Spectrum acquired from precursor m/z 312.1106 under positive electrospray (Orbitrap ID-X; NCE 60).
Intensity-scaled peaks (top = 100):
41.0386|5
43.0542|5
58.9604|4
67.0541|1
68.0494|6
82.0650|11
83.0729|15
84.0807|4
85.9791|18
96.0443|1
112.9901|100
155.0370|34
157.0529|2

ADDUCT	[M+H]+
FORMULA	C14H18ClN3O3
GROUPS	carboxylic acid, amide, pyrrolidine, pyrimidine, aryl chloride
SMILES	CC(C)c1ncc(Cl)c(C(=O)N2CCC(C)(C(=O)O)C2)n1
